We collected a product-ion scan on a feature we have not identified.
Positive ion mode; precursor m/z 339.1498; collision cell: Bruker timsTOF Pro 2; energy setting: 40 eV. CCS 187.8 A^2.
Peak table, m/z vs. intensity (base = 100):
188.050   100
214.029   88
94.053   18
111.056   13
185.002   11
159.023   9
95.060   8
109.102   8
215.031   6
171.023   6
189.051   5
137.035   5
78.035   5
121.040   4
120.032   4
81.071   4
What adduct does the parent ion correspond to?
[M+H]+
What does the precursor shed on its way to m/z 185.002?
C9H18N2
Give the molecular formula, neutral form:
C15H22N4O3S
List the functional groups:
sulfonamide; urea; pyridine
Candidate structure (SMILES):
CNS(=O)(=O)c1ccc(NC(=O)NCC2(C3CC3)CCC2)nc1
